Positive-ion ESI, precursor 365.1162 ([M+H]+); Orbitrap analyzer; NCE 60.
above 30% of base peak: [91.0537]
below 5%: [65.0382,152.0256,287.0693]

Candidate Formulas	C20H17ClN4O (-0.5 ppm), C15H22FO7P (+0.6 ppm), C9H22ClFN6O4S (-1.8 ppm), C12H23F3N2O3S2 (-3.6 ppm); 62 CHNOPSFCl formulas within 5 ppm
Formula	C20H17ClN4O
Smiles	Cc1nn(Cc2ccccc2)c(=O)c2nn(-c3ccc(Cl)cc3)c(C)c12
